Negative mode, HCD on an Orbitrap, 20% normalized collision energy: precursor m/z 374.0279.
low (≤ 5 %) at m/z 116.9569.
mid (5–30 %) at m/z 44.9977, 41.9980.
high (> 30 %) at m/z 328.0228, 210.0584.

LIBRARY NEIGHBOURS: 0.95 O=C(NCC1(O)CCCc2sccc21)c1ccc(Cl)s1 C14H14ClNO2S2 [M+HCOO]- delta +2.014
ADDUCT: [M+HCOO]-
FORMULA: C14H16ClNO2S2
FRAGMENTS: 328.0228 C14H15ClNO2S2-, 210.0584 C10H12NO2S-, 41.9980 CNO-
DIAGNOSTIC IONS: 41.9980 = cyanate
GROUPS: amide, alcohol, thiophene, aryl chloride
SMILES: O=C(NCCC(CCO)c1cccs1)c1ccc(Cl)s1
